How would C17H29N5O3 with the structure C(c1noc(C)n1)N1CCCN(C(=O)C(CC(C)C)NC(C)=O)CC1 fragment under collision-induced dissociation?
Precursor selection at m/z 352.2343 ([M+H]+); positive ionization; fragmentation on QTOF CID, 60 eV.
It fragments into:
tall: [86.0965	113.1076]
medium: [70.0652	82.0649	84.0808]
short: [68.0500	96.0810	98.0835]
